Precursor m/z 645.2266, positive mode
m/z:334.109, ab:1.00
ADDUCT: [2M+Na]+
FORMULA: C15H21NO4S
PRECURSOR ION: C30H42N2NaO8S2+
FRAGMENTS: 334.109 C15H21NNaO4S+
INSTRUMENT: Bruker timsTOF Pro 2
COLLISION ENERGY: 40 eV
CCS: 240.2
